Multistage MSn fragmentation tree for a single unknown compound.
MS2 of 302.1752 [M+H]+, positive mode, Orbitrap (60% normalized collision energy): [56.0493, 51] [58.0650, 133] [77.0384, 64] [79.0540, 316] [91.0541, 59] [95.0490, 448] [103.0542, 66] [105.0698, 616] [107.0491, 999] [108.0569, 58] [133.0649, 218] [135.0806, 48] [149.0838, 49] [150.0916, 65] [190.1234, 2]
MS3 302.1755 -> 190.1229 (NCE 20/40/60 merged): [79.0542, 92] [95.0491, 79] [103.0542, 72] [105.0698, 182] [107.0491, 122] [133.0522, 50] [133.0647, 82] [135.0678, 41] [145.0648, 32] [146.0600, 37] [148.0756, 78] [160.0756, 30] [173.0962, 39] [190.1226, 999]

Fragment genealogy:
C18H24NO3+ -(C6H8O2)-> C12H16NO+
Q: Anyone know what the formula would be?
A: C18H23NO3
Q: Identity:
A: isoxsuprine
Q: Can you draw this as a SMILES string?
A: CC(COc1ccccc1)NC(C)C(O)c1ccc(O)cc1
